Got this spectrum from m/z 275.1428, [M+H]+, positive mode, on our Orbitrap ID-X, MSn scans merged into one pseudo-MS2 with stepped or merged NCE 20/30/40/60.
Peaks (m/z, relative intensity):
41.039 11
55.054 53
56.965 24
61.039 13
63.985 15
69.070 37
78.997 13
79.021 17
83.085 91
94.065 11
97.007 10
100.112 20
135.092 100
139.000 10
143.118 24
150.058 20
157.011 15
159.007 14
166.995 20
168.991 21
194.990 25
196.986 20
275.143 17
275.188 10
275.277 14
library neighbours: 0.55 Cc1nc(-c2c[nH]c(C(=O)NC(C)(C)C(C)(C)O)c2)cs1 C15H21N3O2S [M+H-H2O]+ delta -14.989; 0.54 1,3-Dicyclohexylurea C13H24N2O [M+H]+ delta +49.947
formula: C12H22N2O3S
fragments: 143.118 C7H15N2O+, 100.112 C6H14N+, 83.085 C6H11+, 69.070 C5H9+, 55.054 C4H7+
groups: sulfonamide; urea
smiles: O=C(NCC1CCCC1)NS(=O)(=O)C1CCCC1
name: 1-(cyclopentanesulfonyl)-3-(cyclopentylmethyl)urea
